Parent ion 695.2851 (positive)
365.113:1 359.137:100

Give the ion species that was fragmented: [2M+Na]+
Formula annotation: C20H20N2O3
Give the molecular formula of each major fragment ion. 359.137 C20H20N2NaO3+
Instrument: Bruker timsTOF Pro 2
CE: 20/40/60 eV combined
Collision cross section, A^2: 257.2
